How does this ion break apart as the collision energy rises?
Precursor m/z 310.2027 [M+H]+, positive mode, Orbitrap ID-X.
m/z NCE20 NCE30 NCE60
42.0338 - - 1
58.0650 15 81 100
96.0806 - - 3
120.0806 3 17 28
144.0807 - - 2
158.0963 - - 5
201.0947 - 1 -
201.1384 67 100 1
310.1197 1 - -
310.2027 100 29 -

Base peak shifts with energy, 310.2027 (C18H24N5+) first, then 58.0650 (C3H8N+) at the top of the ramp.
1. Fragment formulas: 201.1384 C13H17N2+; 120.0806 C8H10N+; 58.0650 C3H8N+
2. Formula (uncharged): C18H23N5
3. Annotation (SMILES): c1ccc(N2CC3CN(Cc4nnc5n4CCC5)CC3C2)cc1
